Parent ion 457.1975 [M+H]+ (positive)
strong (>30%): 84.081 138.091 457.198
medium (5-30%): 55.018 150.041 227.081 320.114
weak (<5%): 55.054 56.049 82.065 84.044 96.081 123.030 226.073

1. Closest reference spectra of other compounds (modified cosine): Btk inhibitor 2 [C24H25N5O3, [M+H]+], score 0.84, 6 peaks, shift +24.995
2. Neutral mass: 456.1910
3. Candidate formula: C25H24N6O3
4. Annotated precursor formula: C25H25N6O3+
5. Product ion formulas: 320.114 C17H14N5O2+; 226.073 C11H8N5O+; 150.041 C5H4N5O+; 138.091 C8H12NO+; 84.081 C5H10N+; 56.049 C3H6N+; 55.018 C3H3O+
6. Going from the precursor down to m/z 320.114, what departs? C8H11NO
7. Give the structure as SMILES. C=CC(=O)N1CCCC(n2c(=O)n(-c3ccc(Oc4ccccc4)cc3)c3c(N)ncnc32)C1
8. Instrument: Orbitrap ID-X
9. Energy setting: stepped or merged NCE 20/45/60
